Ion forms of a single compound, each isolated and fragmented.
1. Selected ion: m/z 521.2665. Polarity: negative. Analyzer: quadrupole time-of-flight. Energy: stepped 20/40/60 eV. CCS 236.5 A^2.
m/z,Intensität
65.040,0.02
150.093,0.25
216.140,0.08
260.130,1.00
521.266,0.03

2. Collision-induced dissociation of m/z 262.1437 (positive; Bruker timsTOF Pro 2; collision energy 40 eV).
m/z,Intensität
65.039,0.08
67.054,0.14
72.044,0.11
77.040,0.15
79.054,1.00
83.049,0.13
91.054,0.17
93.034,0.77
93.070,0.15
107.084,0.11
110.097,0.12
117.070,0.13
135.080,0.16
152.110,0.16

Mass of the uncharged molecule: 261.1369 from 521.2665 as [2M-H]-, 261.1364 from 262.1437 as [M+H]+.
Based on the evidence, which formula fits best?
C15H19NO3
Interpreted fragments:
from the [M+H]+ precursor, 135.080 C9H11O+, 93.070 C7H9+, 93.034 C6H5O+, 91.054 C7H7+, 79.054 C6H7+
Structure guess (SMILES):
O=C(NC1CC2(C(=O)O)CC12)C1C2C3CCC(C3)C12
